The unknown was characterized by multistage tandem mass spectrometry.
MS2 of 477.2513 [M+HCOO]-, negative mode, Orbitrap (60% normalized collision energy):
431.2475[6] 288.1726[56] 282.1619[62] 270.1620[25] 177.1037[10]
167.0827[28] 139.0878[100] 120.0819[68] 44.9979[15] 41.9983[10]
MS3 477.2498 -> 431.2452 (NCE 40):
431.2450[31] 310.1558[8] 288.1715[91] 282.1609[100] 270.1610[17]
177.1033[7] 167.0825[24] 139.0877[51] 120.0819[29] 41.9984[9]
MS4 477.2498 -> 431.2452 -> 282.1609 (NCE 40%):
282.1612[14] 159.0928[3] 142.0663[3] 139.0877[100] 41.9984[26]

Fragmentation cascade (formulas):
C27H33N4O4- -(CH2O2)-> C26H31N4O2- -(C9H11NO)-> C17H20N3O-
Formula	C26H32N4O2
Smiles	Cc1cc(C)cc(NC(=O)CN2CCC(C(=O)NCCc3c[nH]c4ccccc34)CC2)c1
